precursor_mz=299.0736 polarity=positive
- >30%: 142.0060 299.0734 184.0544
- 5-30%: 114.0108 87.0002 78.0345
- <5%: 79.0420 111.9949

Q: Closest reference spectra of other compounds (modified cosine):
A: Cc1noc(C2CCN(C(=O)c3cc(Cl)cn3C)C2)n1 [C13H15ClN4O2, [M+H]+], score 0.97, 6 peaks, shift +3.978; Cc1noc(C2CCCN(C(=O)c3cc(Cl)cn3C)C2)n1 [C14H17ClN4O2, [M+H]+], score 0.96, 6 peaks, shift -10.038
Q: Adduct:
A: [M+H]+
Q: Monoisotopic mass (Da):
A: 298.0655
Q: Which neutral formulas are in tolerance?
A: C15H16F2S2 (+0.6 ppm), C9H16ClFN4O2S (-1.1 ppm), C12H15ClN4OS (+2.7 ppm), C15H11FN4S (-8.5 ppm); 57 CHNOPSFCl formulas within 10 ppm
Q: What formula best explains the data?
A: C12H15ClN4OS
Q: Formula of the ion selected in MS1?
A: C12H16ClN4OS+
Q: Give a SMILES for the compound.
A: n1nc(CC(C)C)sc1NC(=O)c1cc(Cl)cn1C
Q: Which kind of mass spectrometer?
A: Bruker timsTOF Pro 2
Q: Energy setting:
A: stepped 20/40/60 eV
Q: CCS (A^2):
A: 170.8
